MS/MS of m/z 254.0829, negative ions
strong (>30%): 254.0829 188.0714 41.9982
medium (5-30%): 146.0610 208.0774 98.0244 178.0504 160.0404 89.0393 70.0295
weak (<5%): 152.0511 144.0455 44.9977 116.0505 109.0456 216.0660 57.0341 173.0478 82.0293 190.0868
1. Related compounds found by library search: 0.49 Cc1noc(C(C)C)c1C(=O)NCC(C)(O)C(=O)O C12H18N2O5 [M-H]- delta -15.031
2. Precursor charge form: [M-H]-
3. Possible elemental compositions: C8H13N7OS (-0.2 ppm), C12H14FNO4 (-2.0 ppm), C13H15F2NS (+3.3 ppm); 9 CHNOPSFCl formulas within 5 ppm
4. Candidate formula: C12H14FNO4
5. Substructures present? carboxylic acid; amide; alcohol; benzene ring; aryl fluoride
6. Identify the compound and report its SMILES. O=C(O)C(C)(O)CNC(=O)c1cc(C)ccc1F
7. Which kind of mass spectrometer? Orbitrap ID-X, MSn scans merged into one pseudo-MS2
8. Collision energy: merged NCE 20/30/40/60
